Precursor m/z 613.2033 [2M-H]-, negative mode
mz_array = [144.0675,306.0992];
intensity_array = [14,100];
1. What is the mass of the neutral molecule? 307.1056
2. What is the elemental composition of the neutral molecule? C15H17NO6
3. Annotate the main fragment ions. 306.0992 C15H16NO6-, 144.0675 C6H10NO3-
4. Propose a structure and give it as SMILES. O=C(O)CC1COCCN1C(=O)Cc1ccc2c(c1)OCO2
5. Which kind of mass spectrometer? Bruker timsTOF Pro 2
6. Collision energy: 20 eV
7. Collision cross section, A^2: 236.3
